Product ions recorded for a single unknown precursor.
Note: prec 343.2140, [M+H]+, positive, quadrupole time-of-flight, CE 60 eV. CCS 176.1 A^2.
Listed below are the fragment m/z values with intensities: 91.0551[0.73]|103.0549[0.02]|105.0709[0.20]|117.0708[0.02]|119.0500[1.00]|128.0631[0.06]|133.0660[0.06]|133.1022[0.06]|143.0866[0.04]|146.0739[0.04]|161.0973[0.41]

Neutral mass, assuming [M+H]+: 343.2140 - 1.0073 = 342.2067 Da.
Tolerance 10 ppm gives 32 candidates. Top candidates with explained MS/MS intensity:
C16H27FN4O3 0.0 ppm, 98%
C19H26N4O2 +3.4 ppm, 100%
C12H23FN10O +7.9 ppm, 100%
Fragment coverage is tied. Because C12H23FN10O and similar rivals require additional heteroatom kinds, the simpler C19H26N4O2 is chosen (+3.4 ppm; RDBE 9).
Fragments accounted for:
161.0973 C11H13O+, loss of C8H14N4O
146.0739 C8H8N3+, loss of C11H19NO2
143.0866 C11H11+, loss of C8H16N4O2
133.1022 C10H13+, loss of C9H14N4O2
133.0660 C9H9O+, loss of C10H18N4O
128.0631 C10H8+, loss of C9H19N4O2
119.0500 C8H7O+, loss of C11H20N4O
105.0709 C8H9+, loss of C11H18N4O2
91.0551 C7H7+, loss of C12H20N4O2; benzyl/tropylium
Solution: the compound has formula C19H26N4O2 and SMILES CC1(C)Cc2cccc(CN3CCCC(O)(Cn4ccnn4)C3)c2O1.
